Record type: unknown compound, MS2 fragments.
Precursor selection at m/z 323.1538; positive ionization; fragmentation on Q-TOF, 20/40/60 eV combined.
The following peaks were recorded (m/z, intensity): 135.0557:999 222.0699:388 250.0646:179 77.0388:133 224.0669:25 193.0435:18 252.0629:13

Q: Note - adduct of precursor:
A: [M+H]+
Q: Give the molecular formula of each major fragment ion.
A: 250.0646 C11H12N3O2S+, 222.0699 C10H12N3OS+, 135.0557 C7H7N2O+
Q: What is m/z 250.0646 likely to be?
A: C11H12N3O2S+
Q: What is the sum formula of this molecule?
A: C15H22N4O2S
Q: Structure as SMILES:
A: CC(C)(C)NC(=O)C1CSCN1C(=O)c1cc(C2CC2)[nH]n1
